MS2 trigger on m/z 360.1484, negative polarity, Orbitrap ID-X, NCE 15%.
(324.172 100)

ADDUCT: [M+Cl]-
CANDIDATE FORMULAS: C19H23N3O2 (-0.1 ppm), C9H21F2N9O2 (+1.1 ppm), C12H23N9S (-2.2 ppm), C14H26F3N3S (-2.9 ppm); 13 CHNOPSFCl formulas within 5 ppm
FORMULA: C19H23N3O2
FRAGMENTS: 324.172 C19H22N3O2-
SMILES: CCCN(CCC)C(=O)c1ccc(NC(=O)c2ccncc2)cc1
